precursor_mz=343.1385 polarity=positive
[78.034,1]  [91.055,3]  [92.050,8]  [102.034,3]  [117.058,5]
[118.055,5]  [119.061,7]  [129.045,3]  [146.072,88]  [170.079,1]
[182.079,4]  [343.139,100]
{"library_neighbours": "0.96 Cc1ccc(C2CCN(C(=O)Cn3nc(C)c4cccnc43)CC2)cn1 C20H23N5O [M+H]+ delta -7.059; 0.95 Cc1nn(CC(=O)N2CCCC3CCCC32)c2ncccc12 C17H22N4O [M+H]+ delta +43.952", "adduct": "[M+H]+", "neutral_mass": "342.1304", "formula": "C15H17F3N4O2", "groups": "amide, pyridine, morpholine, pyrazole, trifluoromethyl", "smiles": "Cc1nn(CC(=O)N2CCOC(C(F)(F)F)C2C)c2ncccc12", "instrument": "Bruker timsTOF Pro 2", "collision_energy": "20/40/60 eV combined", "ccs": "175.1"}
